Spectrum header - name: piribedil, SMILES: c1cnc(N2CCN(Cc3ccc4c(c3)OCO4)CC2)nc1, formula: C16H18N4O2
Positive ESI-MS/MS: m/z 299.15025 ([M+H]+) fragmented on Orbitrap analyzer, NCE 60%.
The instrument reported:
strong (>30%): 135.04367
medium (5-30%): 79.05384 95.04877 77.03820 105.03315
